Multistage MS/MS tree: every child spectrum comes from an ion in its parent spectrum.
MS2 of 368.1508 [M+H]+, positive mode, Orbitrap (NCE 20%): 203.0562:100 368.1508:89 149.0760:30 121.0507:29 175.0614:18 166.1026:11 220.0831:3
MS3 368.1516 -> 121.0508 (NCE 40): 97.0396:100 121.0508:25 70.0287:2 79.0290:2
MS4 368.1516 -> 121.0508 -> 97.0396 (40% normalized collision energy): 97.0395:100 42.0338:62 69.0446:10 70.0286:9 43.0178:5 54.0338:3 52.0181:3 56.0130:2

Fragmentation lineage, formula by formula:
C19H19FN5O2+ -(C14H14FNO2)-> C5H5N4+
Question: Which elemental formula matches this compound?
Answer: C19H18FN5O2
Question: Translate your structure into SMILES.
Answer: O=C(CCc1nc(-c2ncccn2)no1)N1CCCC1c1cccc(F)c1
